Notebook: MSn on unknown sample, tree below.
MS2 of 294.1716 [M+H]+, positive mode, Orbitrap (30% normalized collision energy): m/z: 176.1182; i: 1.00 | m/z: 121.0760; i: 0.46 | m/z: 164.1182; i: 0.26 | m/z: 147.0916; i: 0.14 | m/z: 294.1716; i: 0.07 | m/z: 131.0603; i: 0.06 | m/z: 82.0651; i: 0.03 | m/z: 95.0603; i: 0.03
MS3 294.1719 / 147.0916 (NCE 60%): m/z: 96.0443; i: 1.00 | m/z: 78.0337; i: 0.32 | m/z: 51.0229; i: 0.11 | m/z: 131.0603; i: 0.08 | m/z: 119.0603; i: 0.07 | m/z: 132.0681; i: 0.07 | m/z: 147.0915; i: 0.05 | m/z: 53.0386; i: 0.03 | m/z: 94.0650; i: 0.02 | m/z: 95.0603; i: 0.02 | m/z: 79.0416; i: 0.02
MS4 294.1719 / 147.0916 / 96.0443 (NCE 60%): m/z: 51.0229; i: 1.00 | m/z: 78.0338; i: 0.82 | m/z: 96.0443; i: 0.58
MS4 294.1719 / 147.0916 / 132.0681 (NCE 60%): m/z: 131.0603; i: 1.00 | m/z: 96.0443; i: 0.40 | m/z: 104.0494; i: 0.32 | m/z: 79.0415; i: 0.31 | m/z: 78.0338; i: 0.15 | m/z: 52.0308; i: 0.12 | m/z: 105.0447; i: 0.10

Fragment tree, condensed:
C17H20N5+, minus C8H9N3 gives C9H11N2+, minus CH3 gives C8H8N2+
Q: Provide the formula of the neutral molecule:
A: C17H19N5
Q: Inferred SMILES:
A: c1ccc(N2CCN(Cc3nc4ccccc4[nH]3)CC2)nc1
